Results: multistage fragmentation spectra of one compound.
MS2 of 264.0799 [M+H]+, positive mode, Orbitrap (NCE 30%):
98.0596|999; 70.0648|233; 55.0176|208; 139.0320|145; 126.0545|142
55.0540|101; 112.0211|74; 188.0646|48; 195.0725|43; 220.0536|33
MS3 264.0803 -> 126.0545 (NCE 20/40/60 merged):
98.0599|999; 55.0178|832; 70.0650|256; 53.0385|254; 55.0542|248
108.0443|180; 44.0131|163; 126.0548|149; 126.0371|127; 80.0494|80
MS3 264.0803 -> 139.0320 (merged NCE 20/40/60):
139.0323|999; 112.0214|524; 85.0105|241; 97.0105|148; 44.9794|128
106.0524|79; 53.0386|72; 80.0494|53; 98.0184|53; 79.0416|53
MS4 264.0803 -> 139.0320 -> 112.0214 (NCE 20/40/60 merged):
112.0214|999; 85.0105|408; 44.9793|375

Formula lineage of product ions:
C12H14N3O2S+ -(C6H7NO2)-> C6H7N2S+ -(CHN)-> C5H6NS+
Question: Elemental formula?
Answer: C12H13N3O2S
Question: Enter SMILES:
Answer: Cc1ccsc1-c1noc(C2CCC(=O)NC2)n1
